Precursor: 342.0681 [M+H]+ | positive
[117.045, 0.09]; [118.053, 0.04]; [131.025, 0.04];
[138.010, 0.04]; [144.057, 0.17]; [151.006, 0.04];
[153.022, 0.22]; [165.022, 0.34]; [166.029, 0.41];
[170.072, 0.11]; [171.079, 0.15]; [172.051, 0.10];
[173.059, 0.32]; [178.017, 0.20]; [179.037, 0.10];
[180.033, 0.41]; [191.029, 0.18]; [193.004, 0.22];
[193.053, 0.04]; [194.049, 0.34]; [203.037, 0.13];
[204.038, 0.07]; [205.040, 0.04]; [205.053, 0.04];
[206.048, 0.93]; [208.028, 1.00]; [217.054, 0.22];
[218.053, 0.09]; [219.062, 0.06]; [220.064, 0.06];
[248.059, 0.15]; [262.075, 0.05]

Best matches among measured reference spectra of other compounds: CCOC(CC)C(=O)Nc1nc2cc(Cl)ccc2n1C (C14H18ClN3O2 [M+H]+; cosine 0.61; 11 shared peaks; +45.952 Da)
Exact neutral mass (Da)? 341.0601
Write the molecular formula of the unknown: C14H16ClN3O3S
Which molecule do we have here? N-(4-chloro-1-methyl-1H-1,3-benzodiazol-2-yl)-1-methanesulfonylcyclobutane-1-carboxamide
In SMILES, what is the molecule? Cn1c(NC(=O)C2(S(C)(=O)=O)CCC2)nc2c(Cl)cccc21
MS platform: Bruker timsTOF Pro 2
Which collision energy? 60 eV
Collision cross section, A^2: 174.8
